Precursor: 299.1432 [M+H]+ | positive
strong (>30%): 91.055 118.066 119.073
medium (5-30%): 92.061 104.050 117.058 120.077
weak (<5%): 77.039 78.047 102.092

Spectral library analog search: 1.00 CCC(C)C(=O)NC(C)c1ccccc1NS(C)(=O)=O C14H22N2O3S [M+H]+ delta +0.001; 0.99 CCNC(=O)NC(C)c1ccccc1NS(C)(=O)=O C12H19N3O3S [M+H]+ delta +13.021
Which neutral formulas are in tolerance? C14H22N2O3S (+2.7 ppm), C13H27ClO3S (-3.4 ppm), C9H20F2N6OS (-9.4 ppm); 30 CHNOPSFCl formulas within 10 ppm
From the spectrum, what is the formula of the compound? C14H22N2O3S
Suggested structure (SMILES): CC(C)CC(=O)NC(C)c1ccccc1NS(C)(=O)=O
Instrument: Bruker timsTOF Pro 2
Energy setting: 60 eV
Collision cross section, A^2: 167.7
